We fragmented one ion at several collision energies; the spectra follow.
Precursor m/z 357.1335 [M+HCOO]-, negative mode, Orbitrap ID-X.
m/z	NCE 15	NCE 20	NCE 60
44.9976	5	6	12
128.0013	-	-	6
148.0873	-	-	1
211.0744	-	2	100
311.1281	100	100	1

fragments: 311.1281 C14H20ClN4O2-; 44.9976 CHO2-
formula: C14H21ClN4O2
smiles: CC(C)(C)OC(=O)N1CCC(Nc2cc(Cl)ncn2)CC1
